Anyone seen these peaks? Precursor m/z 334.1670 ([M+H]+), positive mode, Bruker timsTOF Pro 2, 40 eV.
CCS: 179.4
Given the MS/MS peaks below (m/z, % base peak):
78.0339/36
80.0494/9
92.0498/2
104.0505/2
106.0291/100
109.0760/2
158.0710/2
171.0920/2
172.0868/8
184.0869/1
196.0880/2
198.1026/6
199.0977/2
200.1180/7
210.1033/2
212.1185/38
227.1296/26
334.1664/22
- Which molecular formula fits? C19H19N5O
- Annotation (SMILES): c1(-c2n[nH]c(C3CCCN(C(=O)c4ccncc4)C3)n2)ccccc1
